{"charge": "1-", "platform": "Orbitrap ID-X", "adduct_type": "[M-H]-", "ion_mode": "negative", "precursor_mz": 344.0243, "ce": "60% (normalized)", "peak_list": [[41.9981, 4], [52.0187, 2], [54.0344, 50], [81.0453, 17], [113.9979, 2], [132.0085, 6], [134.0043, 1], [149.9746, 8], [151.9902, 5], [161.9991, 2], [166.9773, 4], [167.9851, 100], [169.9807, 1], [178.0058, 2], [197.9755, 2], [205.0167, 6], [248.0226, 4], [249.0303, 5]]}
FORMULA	C13H10ClF2N3O4
FRAGMENTS	248.0226 C11H7ClN3O2-, 167.9851 C7H3ClNO2-, 166.9773 C7H2ClNO2-, 151.9902 C7H3ClNO-, 149.9746 C7HClNO-, 132.0085 C7H2NO2-, 81.0453 C4H5N2-, 41.9981 CNO-
GROUPS	carboxylic acid; amide; benzene ring; pyrazole; aryl chloride
SMILES	C(F)(F)Oc1ccc(NC(=O)c2c(C(=O)O)cnn2C)cc1Cl
